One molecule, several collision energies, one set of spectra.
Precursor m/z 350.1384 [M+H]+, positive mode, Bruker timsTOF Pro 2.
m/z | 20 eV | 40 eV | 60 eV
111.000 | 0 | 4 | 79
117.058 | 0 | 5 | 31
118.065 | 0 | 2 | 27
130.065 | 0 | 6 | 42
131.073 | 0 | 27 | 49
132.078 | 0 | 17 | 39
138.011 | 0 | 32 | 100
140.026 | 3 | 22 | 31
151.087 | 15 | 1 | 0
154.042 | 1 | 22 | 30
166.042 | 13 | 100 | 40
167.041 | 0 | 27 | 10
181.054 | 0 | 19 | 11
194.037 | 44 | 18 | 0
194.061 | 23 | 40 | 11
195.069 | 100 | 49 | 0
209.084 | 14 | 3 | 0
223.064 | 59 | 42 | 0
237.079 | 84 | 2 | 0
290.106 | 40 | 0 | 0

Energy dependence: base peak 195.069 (C10H12ClN2+) at low CE -> 138.011 (C7H5ClN+) at high CE.
1. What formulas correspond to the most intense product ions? 237.079 C12H14ClN2O+, 223.064 C11H12ClN2O+, 209.084 C11H14ClN2+, 195.069 C10H12ClN2+, 194.037 C10H9ClNO+, 181.054 C9H10ClN2+, 166.042 C9H9ClN+, 154.042 C8H9ClN+
2. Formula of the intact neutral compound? C16H20ClN5O2
3. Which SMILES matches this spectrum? COCc1cn(CC(=O)N2CCN(c3cccc(Cl)c3)CC2)nn1
